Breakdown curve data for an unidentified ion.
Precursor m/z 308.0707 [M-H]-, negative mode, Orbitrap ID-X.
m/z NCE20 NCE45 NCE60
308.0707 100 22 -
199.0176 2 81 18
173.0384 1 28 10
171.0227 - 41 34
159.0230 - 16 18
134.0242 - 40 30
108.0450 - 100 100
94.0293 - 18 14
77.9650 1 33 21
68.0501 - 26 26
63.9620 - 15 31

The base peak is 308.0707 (C13H14N3O4S-) when the collision energy is low and 108.0450 (C6H6NO-) when it is high.
1. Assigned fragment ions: 199.0176 C7H7N2O3S-; 173.0384 C6H9N2O2S-; 171.0227 C6H7N2O2S-; 159.0230 C5H7N2O2S-; 134.0242 C7H4NO2-; 108.0450 C6H6NO-; 94.0293 C5H4NO-; 77.9650 NO2S-
2. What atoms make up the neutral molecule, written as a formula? C13H15N3O4S
3. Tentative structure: CC1=NS(=O)(=O)NC(C)=C1CC(=O)Nc1cccc(O)c1
